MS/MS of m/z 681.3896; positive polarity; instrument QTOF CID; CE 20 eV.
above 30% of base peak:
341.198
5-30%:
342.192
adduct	[2M+H]+
formula	C19H24N4O2
fragments	341.198 C19H25N4O2+
